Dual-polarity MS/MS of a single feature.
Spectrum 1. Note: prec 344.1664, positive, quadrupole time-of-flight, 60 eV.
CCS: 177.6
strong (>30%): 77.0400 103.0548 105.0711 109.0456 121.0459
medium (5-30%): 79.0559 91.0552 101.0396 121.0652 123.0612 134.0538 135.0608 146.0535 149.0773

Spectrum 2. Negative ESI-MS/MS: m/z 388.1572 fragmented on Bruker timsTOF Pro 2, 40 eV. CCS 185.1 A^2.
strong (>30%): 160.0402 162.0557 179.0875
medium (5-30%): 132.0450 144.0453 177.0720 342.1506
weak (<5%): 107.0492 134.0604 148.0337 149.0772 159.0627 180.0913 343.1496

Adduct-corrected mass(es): 343.1591 from 344.1664 as [M+H]+; 343.1590 from 388.1572 as [M+HCOO]-.
formula	C20H22FNO3
fragments	from the [M+H]+ precursor, 149.0773 C10H10F+; 121.0652 C8H9O+; 121.0459 C8H6F+; 109.0456 C7H6F+; 103.0548 C8H7+
smiles	O=C(NCc1cccc(CO)c1)C1(c2ccc(F)cc2)CCOCC1
